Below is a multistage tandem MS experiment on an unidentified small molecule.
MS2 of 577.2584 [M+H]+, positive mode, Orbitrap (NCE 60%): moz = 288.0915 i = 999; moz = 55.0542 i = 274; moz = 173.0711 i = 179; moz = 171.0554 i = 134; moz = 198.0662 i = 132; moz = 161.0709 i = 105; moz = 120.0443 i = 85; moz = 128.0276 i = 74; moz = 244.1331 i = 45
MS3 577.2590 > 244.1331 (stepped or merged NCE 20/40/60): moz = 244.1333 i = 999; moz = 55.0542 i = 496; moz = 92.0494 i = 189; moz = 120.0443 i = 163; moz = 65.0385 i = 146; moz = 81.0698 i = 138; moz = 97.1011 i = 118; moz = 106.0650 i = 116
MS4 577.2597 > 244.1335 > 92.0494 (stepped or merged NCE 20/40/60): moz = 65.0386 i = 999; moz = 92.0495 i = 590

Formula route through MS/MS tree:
C30H37N6O4S+ -(C15H19N5O2S)-> C15H18NO2+ -(C9H12O2)-> C6H6N+
Candidate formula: C30H36N6O4S. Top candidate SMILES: CCOC(=O)c1cccc(NC(=O)CCCCCCCSc2nnc(Cc3nn(C)c(=O)c4ccccc34)n2C)c1. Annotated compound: IL-15-IN-1.
